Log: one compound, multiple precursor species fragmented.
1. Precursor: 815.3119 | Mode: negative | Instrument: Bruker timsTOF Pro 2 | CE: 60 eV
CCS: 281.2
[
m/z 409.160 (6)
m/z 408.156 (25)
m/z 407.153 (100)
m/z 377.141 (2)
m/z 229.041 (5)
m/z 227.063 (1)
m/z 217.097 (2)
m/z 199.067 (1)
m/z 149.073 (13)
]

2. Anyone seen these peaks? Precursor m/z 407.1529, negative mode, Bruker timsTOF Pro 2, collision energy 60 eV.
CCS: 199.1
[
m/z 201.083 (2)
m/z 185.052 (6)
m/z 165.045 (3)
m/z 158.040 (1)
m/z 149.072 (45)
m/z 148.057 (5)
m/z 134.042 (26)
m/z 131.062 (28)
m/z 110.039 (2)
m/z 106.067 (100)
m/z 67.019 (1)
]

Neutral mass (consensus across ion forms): 408.1596 from 815.3119 as [2M-H]-, 408.1602 from 407.1529 as [M-H]-
Q: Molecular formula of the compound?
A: C22H21FN4O3
Q: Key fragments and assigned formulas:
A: from the [M-H]- precursor, 185.052 C11H6FN2-; 165.045 C11H5N2-; 149.072 C8H9N2O-; 131.062 C8H7N2-; 106.067 C7H8N-
Q: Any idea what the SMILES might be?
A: Cc1cc(NC(=O)C2CCOC2c2ccnn2-c2ccc(F)cc2)ccc1C(N)=O
